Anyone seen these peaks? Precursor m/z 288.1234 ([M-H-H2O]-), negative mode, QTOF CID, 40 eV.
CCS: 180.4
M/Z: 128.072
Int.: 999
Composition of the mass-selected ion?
C16H18NO4-
Neutral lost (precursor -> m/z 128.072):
C10H8O2
Which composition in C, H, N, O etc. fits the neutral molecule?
C16H21NO5
Substructure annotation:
carboxylic acid, amide, methoxy, benzene ring, piperidine
Compound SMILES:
COc1ccccc1OCCC(=O)N1CCCC(C(=O)O)C1
